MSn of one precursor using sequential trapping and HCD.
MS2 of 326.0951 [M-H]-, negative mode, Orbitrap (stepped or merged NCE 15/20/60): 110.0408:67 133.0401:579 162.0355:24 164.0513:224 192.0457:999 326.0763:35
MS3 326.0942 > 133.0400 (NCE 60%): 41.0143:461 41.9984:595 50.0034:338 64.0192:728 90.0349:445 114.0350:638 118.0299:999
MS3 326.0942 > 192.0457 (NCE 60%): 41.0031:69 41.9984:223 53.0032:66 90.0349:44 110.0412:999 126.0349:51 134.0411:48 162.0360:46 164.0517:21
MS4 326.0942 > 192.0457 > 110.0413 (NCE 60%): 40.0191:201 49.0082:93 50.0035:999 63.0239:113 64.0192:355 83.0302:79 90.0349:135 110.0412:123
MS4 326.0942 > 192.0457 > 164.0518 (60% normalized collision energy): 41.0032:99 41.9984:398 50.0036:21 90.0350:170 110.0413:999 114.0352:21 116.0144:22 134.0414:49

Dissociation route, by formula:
C17H13FN3O3- -(C10H8FNO2)-> C7H5N2O-
Formula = C17H14FN3O3
Smiles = c1(NC(=O)CCC(=O)Nc2ccc(F)cc2)noc2ccccc12
